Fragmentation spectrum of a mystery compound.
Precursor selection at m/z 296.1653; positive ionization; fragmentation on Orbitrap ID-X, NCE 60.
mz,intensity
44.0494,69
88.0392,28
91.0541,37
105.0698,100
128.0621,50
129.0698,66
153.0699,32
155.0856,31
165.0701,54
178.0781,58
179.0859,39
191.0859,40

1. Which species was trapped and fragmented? [M+H-H2O]+
2. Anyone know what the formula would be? C19H23NO3
3. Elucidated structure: COC(=O)N1CCC2C1CCCC2(O)C#Cc1cccc(C)c1
4. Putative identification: Mavoglurant
